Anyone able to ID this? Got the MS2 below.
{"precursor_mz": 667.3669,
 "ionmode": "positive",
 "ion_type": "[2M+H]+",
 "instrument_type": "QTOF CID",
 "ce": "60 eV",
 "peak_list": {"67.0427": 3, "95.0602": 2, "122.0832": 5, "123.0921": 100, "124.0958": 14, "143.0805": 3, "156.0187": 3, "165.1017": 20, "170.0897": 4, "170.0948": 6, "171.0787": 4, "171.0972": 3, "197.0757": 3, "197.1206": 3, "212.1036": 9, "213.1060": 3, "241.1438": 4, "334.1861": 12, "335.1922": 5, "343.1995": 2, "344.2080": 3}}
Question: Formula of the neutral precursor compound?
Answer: C16H23N5O3
Question: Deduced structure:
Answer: Cc1noc(COC2CN(C(=O)CC(C)c3c(C)n[nH]c3C)C2)n1
Question: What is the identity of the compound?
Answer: 3-(3,5-dimethyl-1H-pyrazol-4-yl)-1-{3-[(3-methyl-1,2,4-oxadiazol-5-yl)methoxy]azetidin-1-yl}butan-1-one
